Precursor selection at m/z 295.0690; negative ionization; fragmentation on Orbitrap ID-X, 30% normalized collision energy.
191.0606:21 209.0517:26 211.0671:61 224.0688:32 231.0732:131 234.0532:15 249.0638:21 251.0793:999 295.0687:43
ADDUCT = [M-H]-
CANDIDATE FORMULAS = C19H14ClF (-1.8 ppm), C14H11F3N2O2 (-3.3 ppm), C9H17N2O7P (-3.6 ppm), C9H17FN4O2S2 (-4.8 ppm), C12H10F6N2 (+4.9 ppm); 27 CHNOPSFCl formulas within 5 ppm
FORMULA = C14H11F3N2O2
FRAGMENTS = 251.0793 C13H10F3N2-, 231.0732 C13H9F2N2-, 211.0671 C13H8FN2-
SMILES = Cc1c(Nc2ncccc2C(=O)O)cccc1C(F)(F)F
NAME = Flunixin
